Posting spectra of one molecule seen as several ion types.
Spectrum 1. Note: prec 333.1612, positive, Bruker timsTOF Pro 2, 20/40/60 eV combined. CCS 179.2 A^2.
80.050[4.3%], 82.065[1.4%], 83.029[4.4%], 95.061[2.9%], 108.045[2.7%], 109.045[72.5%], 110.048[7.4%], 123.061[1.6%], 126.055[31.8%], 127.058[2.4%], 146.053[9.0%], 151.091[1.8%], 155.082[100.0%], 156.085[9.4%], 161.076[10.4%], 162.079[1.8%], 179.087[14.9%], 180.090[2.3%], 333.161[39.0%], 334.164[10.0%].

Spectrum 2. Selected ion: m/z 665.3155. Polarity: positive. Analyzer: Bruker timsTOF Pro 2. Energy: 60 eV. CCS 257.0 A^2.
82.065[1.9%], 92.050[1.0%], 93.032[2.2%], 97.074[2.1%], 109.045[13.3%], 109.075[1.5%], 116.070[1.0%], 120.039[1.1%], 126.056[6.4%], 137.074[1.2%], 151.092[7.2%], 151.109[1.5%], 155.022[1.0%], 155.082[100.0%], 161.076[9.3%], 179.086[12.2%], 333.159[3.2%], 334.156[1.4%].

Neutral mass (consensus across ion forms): 332.1539 from 333.1612 as [M+H]+, 332.1541 from 665.3155 as [2M+H]+
FORMULA	C18H21FN2O3
FRAGMENTS	from the [2M+H]+ precursor, 179.086 C11H12FO+; 161.076 C11H10F+; 155.082 C7H11N2O2+; 151.092 C10H12F+; 109.045 C7H6F+
SMILES	CC(CC(=O)N1CC(c2cc(CO)on2)C1)Cc1cccc(F)c1
NAME	4-(3-fluorophenyl)-1-{3-[5-(hydroxymethyl)-1,2-oxazol-3-yl]azetidin-1-yl}-3-methylbutan-1-one
